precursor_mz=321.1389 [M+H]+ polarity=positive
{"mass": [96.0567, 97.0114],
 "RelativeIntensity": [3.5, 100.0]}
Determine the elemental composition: C15H20N4O2S. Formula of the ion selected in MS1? C15H21N4O2S+. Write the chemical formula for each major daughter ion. 97.0114 C5H5S+; 96.0567 C4H6N3+. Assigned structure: CCC(C)C(=O)NCC(=O)Nc1ccnn1Cc1ccsc1. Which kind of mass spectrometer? Bruker timsTOF Pro 2. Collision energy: 60 eV. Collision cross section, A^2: 177.2.
